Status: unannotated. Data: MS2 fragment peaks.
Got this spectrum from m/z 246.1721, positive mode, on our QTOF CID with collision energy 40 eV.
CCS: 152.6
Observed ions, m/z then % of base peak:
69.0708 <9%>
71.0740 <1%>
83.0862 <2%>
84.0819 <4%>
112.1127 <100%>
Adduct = [M+H]+
Neutral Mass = 245.1640
Formula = C13H19N5
Rdbe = 7
Name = 2-[(1,2-dimethylpiperidin-4-yl)(methyl)amino]pyrimidine-4-carbonitrile
Smiles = CC1CC(N(C)c2nccc(C#N)n2)CCN1C
